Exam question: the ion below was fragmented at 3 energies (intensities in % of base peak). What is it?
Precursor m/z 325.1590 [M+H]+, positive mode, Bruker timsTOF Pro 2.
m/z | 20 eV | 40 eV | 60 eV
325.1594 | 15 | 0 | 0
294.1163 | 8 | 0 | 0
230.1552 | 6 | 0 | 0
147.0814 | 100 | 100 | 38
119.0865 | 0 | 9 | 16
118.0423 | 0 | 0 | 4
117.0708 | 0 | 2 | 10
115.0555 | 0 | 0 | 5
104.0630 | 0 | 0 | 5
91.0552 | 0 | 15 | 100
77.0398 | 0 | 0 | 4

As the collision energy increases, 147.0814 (C10H11O+) gives way to 91.0552 (C7H7+) as the dominant ion.
formula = C16H24N2O3S
smiles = c1cc(C(=O)N2CCCC(S(=O)(=O)NC)C2)ccc1CCC
